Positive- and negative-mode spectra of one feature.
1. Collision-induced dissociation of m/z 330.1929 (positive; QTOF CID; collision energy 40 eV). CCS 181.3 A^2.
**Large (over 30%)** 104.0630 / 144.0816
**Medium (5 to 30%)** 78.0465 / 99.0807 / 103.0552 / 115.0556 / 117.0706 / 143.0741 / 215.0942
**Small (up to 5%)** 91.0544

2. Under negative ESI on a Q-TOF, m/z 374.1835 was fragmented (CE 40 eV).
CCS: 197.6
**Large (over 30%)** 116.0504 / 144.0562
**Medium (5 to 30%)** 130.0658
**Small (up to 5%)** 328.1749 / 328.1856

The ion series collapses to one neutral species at 329.1856 from 330.1929 as [M+H]+; 329.1853 from 374.1835 as [M+HCOO]-.
1. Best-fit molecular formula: C17H23N5O2
2. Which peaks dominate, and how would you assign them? from the [M+HCOO]- precursor, 328.1749 C17H22N5O2-; 144.0562 C8H6N3-; 130.0658 C9H8N-; 116.0504 C8H6N-
3. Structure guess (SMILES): c1cc(-n2ccnn2)ccc1C(C)NC(=O)NC(C)C1CCOC1
